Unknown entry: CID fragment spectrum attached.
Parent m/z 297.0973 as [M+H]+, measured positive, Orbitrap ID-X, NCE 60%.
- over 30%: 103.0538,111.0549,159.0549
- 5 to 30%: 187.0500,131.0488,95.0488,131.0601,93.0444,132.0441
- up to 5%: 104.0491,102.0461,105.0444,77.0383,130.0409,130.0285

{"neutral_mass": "296.0909", "precursor_ion": "C15H13N4O3+", "fragments": "187.0500 C10H7N2O2+, 159.0549 C9H7N2O+, 131.0601 C8H7N2+, 111.0549 C5H7N2O+, 93.0444 C5H5N2+", "formula": "C15H12N4O3", "rdbe": "12", "groups": "amide; benzene ring; pyridine", "smiles": "O=C(Cc1n[nH]c(=O)c2ccccc12)Nc1ccc[nH]c1=O"}
